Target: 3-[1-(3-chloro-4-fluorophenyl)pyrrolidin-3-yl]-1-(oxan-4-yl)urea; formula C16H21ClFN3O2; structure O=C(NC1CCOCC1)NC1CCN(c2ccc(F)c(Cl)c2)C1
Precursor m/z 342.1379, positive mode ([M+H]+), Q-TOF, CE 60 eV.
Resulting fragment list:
Ion m/z,Int.,annotation
108.985,3,
128.991,55,C6H3ClF+
135.049,20,C8H6FN+
148.057,13,C9H7FN+
156.002,100,C7H4ClFN+
156.999,23,
158.017,7,C7H6ClFN+
161.064,9,C10H8FN+
162.072,8,C10H9FN+
163.079,5,C10H10FN+
182.017,5,C9H6ClFN+
196.033,15,C10H8ClFN+
198.049,60,C10H10ClFN+
